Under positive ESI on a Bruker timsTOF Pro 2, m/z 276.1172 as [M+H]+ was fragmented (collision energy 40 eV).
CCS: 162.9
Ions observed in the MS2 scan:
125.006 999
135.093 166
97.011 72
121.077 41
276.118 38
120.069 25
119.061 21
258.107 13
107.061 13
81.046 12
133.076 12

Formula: C14H17N3OS. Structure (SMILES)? c1(C(=O)NCC2CCn3ccnc3C2)cscc1C. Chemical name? N-({5H,6H,7H,8H-imidazo[1,2-a]pyridin-7-yl}methyl)-4-methylthiophene-3-carboxamide.
